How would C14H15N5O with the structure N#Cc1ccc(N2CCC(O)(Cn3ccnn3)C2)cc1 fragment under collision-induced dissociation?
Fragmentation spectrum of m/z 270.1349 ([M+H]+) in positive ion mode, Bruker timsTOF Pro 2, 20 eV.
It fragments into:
70.0403 (5)(C2H4N3+) 129.0455 (2)(C8H5N2+) 131.0611 (100)(C8H7N2+) 157.0768 (7)(C10H9N2+) 171.0930 (7)(C11H11N2+) 181.0768 (2)(C12H9N2+) 183.0926 (76)(C12H11N2+) 185.1076 (2)(C12H13N2+) 201.1032 (60)(C12H13N2O+) 270.1363 (38)(C14H16N5O+)
CCS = 174.2
